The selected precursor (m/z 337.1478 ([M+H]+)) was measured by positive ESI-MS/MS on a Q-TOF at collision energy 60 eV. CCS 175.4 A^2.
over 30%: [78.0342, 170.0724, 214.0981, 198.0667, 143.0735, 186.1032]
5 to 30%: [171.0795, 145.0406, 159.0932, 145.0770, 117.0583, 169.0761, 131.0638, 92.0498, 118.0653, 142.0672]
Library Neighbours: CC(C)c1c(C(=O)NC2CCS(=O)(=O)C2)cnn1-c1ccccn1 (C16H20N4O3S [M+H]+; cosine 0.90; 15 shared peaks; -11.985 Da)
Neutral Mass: 336.1398
Formula: C16H18F2N4O2
Fragments: 198.0667 C11H8N3O+; 169.0761 C11H9N2+; 92.0498 C6H6N+; 78.0342 C5H4N+
Rdbe: 9
Groups: amide, pyridine, morpholine, pyrazole
Smiles: C(=O)(c1cnn(-c2ccccn2)c1C(C)C)N1CCOC(F)(F)C1
Name: 2,2-difluoro-4-[5-(propan-2-yl)-1-(pyridin-2-yl)-1H-pyrazole-4-carbonyl]morpholine
